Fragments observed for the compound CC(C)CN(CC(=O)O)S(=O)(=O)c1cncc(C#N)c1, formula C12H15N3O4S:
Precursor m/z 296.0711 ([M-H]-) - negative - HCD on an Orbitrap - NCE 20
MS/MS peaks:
Ion m/z    Abund      label
166.9912   999        C6H3N2O2S-
103.0297   292        C6H3N2-
64.9698    109        HO2S-
252.0807   51         C11H14N3O2S-
296.0705   49         C12H14N3O4S-
238.0650   41         C10H12N3O2S-
188.1186   31
